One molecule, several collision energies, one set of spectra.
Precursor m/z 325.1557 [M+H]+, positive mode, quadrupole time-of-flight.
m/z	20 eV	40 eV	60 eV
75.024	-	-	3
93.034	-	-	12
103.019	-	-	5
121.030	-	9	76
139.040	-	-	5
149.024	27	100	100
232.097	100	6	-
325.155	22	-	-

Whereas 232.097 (C13H14NO3+) is the most intense fragment under gentle conditions, 149.024 (C8H5O3+) prevails under harsh ones.
- Which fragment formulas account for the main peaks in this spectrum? 232.097 C13H14NO3+; 149.024 C8H5O3+; 121.030 C7H5O2+; 93.034 C6H5O+
- Formula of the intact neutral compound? C19H20N2O3
- Which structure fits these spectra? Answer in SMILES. O=C(O)c1ccc(C(=O)N2CCCC(Nc3ccccc3)C2)cc1
- Compound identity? 4-[3-(phenylamino)piperidine-1-carbonyl]benzoic acid
